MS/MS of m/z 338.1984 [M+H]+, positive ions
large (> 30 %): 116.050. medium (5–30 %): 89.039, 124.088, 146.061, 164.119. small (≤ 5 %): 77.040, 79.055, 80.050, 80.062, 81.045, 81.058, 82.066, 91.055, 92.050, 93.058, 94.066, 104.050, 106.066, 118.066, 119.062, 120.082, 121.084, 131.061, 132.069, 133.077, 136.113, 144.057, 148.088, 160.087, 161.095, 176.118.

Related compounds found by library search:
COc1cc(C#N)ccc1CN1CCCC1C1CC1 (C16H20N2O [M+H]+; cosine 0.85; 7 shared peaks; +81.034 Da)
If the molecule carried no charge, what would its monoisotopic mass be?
337.1903
Identify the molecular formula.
C19H23N5O
Neutral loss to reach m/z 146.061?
C10H16N4
Can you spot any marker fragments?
91.055 = benzyl/tropylium
Functional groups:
methoxy; tertiary amine; nitrile; benzene ring; pyrrolidine
Compound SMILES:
C1CC(c2ccc(N(C)C)nn2)N(Cc2ccc(C#N)cc2OC)C1
Which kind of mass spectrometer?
Bruker timsTOF Pro 2
CE:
60 eV
CCS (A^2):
177.8
